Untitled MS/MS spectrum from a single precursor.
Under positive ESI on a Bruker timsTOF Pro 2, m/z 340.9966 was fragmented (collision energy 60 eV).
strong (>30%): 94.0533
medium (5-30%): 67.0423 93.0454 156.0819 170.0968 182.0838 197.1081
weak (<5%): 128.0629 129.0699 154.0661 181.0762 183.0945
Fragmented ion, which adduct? [M+H]+
Give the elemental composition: C13H13BrN2O2S
Structure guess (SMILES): Cc1cc(Br)c(S(=O)(=O)Nc2cccnc2)cc1C
Compound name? 2-bromo-4,5-dimethyl-N-(pyridin-3-yl)benzene-1-sulfonamide
